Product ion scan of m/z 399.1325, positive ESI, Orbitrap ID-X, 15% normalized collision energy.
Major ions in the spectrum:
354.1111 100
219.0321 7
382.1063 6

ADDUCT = [M+H]+
NEUTRAL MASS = 398.1258
CANDIDATE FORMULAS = C11H22F4N4O5S (+1.3 ppm), C19H19ClN6O2 (-1.5 ppm), C11H26Cl2F2N6OS (+4.6 ppm); 89 CHNOPSFCl formulas within 5 ppm
FORMULA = C19H19ClN6O2
PRECURSOR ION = C19H20ClN6O2+
FRAGMENTS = 382.1063 C19H17ClN5O2+, 354.1111 C18H17ClN5O+, 219.0321 C11H8ClN2O+
NEUTRAL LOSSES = H3N (ammonia) to 382.1063, CH3NO (formamide (or NH3 + CO)) to 354.1111
RDBE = 13
GROUPS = amide, benzene ring, pyrazole, aryl chloride
SMILES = Cn1ncc2c1CCN(C(=O)c1ccc(Cn3cc(Cl)cn3)cc1)C2C(N)=O
